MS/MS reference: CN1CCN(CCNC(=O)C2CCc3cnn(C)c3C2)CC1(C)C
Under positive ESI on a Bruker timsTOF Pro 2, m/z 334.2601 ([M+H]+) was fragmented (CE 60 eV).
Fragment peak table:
# m/z | abundance | label
94.066 | 7 | C6H8N+
95.061 | 2 | C5H7N2+
98.061 | 28 | C5H8NO+
108.082 | 2 | C7H10N+
120.069 | 3 | C7H8N2+
133.077 | 2 | C8H9N2+
135.092 | 100 | C8H11N2+
145.077 | 4 | C9H9N2+
162.103 | 25 | C9H12N3+
206.130 | 15 | C11H16N3O+
